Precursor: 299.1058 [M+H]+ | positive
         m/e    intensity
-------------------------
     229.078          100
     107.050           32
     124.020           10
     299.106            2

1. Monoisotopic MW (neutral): 298.0978
2. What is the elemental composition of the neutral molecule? C14H11FN6O
3. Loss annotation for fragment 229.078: CH2N4
4. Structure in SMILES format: O=C(Nc1ccc(Cc2nnn[nH]2)cc1)c1ccncc1F
5. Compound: 3-fluoro-N-{4-[(1H-1,2,3,4-tetrazol-5-yl)methyl]phenyl}pyridine-4-carboxamide
6. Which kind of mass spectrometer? Bruker timsTOF Pro 2
7. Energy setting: 20 eV
8. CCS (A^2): 161.8
